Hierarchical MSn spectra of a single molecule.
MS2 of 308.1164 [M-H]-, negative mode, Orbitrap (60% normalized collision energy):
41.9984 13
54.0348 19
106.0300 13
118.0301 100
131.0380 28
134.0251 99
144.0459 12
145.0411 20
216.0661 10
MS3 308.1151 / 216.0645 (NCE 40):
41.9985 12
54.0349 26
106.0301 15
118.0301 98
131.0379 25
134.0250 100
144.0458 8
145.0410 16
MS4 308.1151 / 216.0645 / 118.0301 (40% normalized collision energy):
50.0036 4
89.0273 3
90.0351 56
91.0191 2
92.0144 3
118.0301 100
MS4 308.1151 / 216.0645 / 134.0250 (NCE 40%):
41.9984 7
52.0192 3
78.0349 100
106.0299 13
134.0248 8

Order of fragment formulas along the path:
C16H14N5O2-, minus C6H6N gives C10H8N4O2-, minus C3H4N3O gives C7H4NO-
C16H14N5O2-, minus C6H6N gives C10H8N4O2-, minus C3H4N3 gives C7H4NO2-
What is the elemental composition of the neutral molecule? C16H15N5O2. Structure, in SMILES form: Cn1nncc1C(=O)Nc1ccc(OCc2ccncc2)cc1.
